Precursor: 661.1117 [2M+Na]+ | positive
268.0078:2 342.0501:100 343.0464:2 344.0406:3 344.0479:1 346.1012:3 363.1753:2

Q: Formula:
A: C12H12F3N3O2S
Q: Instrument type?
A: Bruker timsTOF Pro 2
Q: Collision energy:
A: 40 eV
Q: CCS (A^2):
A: 237.8
